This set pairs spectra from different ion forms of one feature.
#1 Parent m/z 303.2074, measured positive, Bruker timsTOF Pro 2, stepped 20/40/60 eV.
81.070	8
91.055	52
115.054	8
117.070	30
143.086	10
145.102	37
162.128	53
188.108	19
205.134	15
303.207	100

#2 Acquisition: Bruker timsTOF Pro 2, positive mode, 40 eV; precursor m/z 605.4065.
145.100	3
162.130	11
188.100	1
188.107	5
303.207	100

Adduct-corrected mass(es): 302.2001 from 303.2074 as [M+H]+, 302.1996 from 605.4065 as [2M+H]+.
formula: C18H26N2O2
fragments: from the [M+H]+ precursor, 188.108 C12H14NO+, 162.128 C11H16N+, 145.102 C11H13+, 117.070 C9H9+, 91.055 C7H7+
name: 3-benzyl-N-[(1r,4r)-4-hydroxycyclohexyl]pyrrolidine-1-carboxamide
smiles: O=C(NC1CCC(O)CC1)N1CCC(Cc2ccccc2)C1
